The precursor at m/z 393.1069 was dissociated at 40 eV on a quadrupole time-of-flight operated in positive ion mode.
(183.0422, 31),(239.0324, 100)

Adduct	[M+H]+
Formula	C19H15F3N2O4
Fragments	239.0324 C12H6F3O2+; 183.0422 C10H6F3+
Groups	amide, imide, benzene ring, furan, trifluoromethyl
Smiles	O=C1CC(N(C(=O)c2ccc(-c3cccc(C(F)(F)F)c3)o2)C2CC2)C(=O)N1
